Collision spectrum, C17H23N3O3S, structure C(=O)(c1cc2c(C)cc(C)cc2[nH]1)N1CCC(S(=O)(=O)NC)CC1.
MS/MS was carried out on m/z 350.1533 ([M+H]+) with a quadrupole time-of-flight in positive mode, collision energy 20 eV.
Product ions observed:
DOMINANT, >30%: 172.076. INTERMEDIATE, 5-30%: 350.153 148.043 205.065. MINOR, <5%: 179.085 84.081.
